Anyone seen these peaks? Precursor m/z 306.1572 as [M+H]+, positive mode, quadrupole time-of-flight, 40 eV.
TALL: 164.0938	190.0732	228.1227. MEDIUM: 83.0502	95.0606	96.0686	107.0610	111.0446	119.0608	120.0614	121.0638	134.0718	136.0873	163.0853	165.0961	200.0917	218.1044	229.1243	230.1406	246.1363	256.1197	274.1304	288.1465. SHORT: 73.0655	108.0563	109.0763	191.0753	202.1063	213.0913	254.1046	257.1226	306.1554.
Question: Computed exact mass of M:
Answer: 305.1488
Question: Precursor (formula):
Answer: C14H20N5O3+
Question: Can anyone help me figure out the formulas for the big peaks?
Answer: 288.1465 C14H18N5O2+, 274.1304 C13H16N5O2+, 256.1197 C13H14N5O+, 230.1406 C12H16N5+, 218.1044 C10H12N5O+, 190.0732 C8H8N5O+, 164.0938 C7H10N5+, 136.0873 C7H10N3+
Question: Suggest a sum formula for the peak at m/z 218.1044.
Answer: C10H12N5O+
Question: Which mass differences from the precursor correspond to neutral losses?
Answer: H2O (water) to 288.1465; CH4O (methanol) to 274.1304
Question: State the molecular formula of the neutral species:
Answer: C14H19N5O3
Question: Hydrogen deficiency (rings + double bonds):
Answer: 8
Question: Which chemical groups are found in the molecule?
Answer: ester, amide, methoxy, imidazole, pyrazole
Question: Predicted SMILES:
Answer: COC(=O)CCCCC(=O)Nc1cc(-c2nccn2C)n[nH]1
Question: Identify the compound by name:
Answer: methyl 5-{[3-(1-methyl-1H-imidazol-2-yl)-1H-pyrazol-5-yl]carbamoyl}pentanoate
